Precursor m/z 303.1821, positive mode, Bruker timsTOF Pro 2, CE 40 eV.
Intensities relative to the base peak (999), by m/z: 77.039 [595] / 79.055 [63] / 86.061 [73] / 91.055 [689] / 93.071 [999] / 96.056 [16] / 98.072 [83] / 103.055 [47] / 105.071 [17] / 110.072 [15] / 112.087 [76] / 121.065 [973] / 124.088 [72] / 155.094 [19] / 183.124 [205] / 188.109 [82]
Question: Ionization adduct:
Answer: [M+H]+
Question: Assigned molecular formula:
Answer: C16H22N4O2
Question: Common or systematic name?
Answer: (4-{[2-(4-ethyl-4H-1,2,4-triazol-3-yl)morpholin-4-yl]methyl}phenyl)methanol
Question: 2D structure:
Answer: CCn1cnnc1C1CN(Cc2ccc(CO)cc2)CCO1
